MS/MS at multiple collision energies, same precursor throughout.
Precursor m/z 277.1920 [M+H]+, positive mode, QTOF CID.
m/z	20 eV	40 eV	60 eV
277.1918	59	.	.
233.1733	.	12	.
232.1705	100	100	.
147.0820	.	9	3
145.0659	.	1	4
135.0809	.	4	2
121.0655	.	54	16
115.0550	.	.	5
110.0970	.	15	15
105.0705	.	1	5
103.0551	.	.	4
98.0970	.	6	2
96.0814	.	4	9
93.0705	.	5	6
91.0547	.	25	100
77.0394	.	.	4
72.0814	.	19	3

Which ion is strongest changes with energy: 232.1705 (C15H22NO+) at the low end, 91.0547 (C7H7+) at the high end.
1. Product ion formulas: 232.1705 C15H22NO+, 121.0655 C8H9O+, 110.0970 C7H12N+, 91.0547 C7H7+, 72.0814 C4H10N+
2. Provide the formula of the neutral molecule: C16H24N2O2
3. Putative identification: 2-{3-[(2-methoxyphenyl)methyl]piperidin-1-yl}propanamide
4. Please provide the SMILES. COc1ccccc1CC1CCCN(C(C)C(N)=O)C1
